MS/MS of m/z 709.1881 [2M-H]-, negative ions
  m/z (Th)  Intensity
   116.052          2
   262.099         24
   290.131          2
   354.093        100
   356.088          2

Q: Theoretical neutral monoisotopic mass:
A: 355.0991
Q: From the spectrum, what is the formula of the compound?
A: C18H17N3O3S
Q: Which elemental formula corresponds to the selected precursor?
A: C36H33N6O6S2-
Q: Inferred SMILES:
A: Cc1cc(C#N)ccc1C(=O)Nc1cccc(N2CCCS2(=O)=O)c1
Q: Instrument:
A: Bruker timsTOF Pro 2
Q: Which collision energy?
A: 20/40/60 eV combined
Q: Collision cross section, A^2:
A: 261.2
